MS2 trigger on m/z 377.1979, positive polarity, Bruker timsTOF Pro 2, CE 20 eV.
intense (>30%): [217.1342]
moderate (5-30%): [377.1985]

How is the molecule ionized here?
[M+H]+
Monoisotopic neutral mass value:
376.1899
Possible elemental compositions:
C22H24N4O2 (+1.9 ppm), C16H31F3O4S (+2.9 ppm), C15H21FN10O (+6.0 ppm), C12H28N10S2 (-8.9 ppm); 70 CHNOPSFCl formulas within 10 ppm
Formula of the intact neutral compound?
C22H24N4O2
Assigned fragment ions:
217.1342 C13H17N2O+
Identify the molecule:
1-{[3-(4-methylphenyl)-1,2,4-oxadiazol-5-yl]methyl}-N-phenylpiperidine-3-carboxamide
In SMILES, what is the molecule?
Cc1ccc(-c2noc(CN3CCCC(C(=O)Nc4ccccc4)C3)n2)cc1
